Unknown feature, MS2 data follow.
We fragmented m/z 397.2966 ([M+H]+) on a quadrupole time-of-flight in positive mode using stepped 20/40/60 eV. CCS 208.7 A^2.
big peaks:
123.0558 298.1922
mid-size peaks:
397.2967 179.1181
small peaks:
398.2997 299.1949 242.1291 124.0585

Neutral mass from [M+H]+: 397.2966 - 1.0073 = 396.2893 Da.
The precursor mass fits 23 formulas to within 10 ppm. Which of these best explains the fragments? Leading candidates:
C16H38ClFN8 +0.3 ppm, 86%
C24H36N4O +1.0 ppm, 91%
C21H37FN4O2 -1.8 ppm, 67%
C22H41N2O2P -3.1 ppm, 67%
Highest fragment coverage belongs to C24H36N4O, which deviates by +1.0 ppm and has RDBE 9.
Identify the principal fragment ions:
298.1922 C18H24N3O+, loss of C6H13N
242.1291 C14H16N3O+, loss of C10H21N
179.1181 C10H15N2O+, loss of C14H22N2
123.0558 C6H7N2O+, loss of C18H30N2
Annotated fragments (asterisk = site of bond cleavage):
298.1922 *C(CNC(=O)c1c(C)nn(C(C)(C)C)c1C)c1ccccc1
242.1291 *C(CNC(=O)c1c(C)nn(*)c1C)c1ccccc1
179.1181 *C(=O)c1c(C)nn(C(C)(C)C)c1C
123.0558 *C(=O)c1c(C)nn(*)c1C
All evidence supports C24H36N4O with the connectivity Cc1nn(C(C)(C)C)c(C)c1C(=O)NCC(c1ccccc1)N1CCC(C)CC1.
